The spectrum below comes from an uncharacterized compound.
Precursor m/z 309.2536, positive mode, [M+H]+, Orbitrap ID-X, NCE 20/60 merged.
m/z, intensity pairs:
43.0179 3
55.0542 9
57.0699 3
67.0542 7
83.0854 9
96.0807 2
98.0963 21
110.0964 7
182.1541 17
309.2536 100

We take [M+H]+, so the intact neutral weighs 309.2536 - 1.0073 = 308.2463 Da.
With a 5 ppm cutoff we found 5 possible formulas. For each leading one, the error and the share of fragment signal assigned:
C18H32N2O2 -0.2 ppm, 100%
C11H32N8S -2.4 ppm, 55%
C13H33ClN6 +2.6 ppm, 4%
C11H29FN8O +4.8 ppm, 58%
Most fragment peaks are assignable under C18H32N2O2, so it is kept (-0.2 ppm, RDBE 4).
MS2 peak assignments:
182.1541 C11H20NO+, loss of C7H13NO
110.0964 C7H12N+, loss of C11H21NO2
98.0963 C6H12N+, loss of C12H21NO2
83.0854 C6H11+, loss of C12H22N2O2
67.0542 C5H7+, loss of C13H26N2O2
57.0699 C4H9+, loss of C14H24N2O2; butyl cation
55.0542 C4H7+, loss of C14H26N2O2
Suggested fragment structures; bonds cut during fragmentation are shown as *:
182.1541 *CC1CCN(C2CCOCC2)CC1
98.0963 *CC1CCN(*)CC1
83.0854 *CC1CCCC1
67.0542 *C1CCCC1
Best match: O=C(CC1CCCC1)NCC1CCN(C2CCOCC2)CC1 [C18H32N2O2]
